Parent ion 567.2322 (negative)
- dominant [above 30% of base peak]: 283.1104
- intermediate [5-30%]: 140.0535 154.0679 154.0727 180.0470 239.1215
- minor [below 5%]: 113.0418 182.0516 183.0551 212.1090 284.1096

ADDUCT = [2M-H]-
NEUTRAL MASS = 284.1195
FORMULA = C13H20N2O3S
SMILES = CCCN(CC(=O)O)C(=O)c1scnc1C(C)(C)C
INSTRUMENT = Bruker timsTOF Pro 2
COLLISION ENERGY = 20/40/60 eV combined
CCS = 236.2
